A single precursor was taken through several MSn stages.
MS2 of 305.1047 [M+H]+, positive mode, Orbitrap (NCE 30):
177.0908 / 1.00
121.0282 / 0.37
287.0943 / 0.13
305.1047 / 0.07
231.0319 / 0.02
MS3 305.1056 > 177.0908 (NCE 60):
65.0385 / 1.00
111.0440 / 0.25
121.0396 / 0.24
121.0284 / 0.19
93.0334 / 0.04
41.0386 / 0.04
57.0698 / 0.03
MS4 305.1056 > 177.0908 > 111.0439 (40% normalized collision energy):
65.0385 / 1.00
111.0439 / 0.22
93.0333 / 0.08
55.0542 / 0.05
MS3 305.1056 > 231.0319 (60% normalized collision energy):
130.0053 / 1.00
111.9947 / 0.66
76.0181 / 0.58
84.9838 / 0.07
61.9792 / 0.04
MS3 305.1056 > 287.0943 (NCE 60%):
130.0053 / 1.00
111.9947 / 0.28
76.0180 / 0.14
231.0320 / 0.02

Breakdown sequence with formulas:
C16H18ClN2O2+ -(C5H5ClN2)-> C11H13O2+
C16H18ClN2O2+ -(C4H10O)-> C12H8ClN2O+
C16H18ClN2O2+ -(H2O)-> C16H16ClN2O+
Q: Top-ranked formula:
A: C16H17ClN2O2
Q: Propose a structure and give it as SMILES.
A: CCCCOc1ccc(C(=O)Nc2ccc(Cl)cn2)cc1
